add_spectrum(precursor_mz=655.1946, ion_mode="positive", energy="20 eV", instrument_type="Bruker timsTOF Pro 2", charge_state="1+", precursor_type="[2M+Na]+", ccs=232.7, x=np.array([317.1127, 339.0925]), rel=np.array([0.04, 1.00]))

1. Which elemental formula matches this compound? C17H14F2N2O2
2. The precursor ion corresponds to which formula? C34H28F4N4NaO4+
